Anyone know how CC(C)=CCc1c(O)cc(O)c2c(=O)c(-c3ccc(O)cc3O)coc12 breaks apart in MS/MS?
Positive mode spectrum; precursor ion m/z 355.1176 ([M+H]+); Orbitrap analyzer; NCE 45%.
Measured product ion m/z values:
              Mass Relative intensity
-------------------------------------
          299.0554               1.00
          229.0501               0.08
          227.0341               0.05
          165.0184               0.18
          161.0234               0.03
          135.0441               0.07
           55.0179               0.06
